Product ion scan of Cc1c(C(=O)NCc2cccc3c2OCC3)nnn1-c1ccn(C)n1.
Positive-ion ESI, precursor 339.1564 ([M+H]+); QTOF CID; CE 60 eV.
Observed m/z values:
• 77.0397, 300 C6H5+
• 79.0552, 328 C6H7+
• 103.0551, 315 C8H7+
• 105.0708, 748 C8H9+
• 122.0723, 60
• 133.0659, 999 C9H9O+
